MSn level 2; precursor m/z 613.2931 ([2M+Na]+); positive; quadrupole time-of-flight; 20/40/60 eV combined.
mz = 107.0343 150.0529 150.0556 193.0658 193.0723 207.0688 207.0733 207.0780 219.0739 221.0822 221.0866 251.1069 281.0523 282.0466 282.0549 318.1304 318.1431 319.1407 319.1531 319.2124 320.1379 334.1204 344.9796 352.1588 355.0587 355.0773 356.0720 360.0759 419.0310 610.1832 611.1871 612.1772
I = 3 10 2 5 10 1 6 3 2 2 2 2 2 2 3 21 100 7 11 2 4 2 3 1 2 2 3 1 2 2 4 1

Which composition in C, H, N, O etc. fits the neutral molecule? C14H21N3O4
Functional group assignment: carboxylic acid; amide; pyrrolidine; pyrazole
Top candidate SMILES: Cc1nn(C)c(C)c1OCC(=O)N1CCCC1CC(=O)O
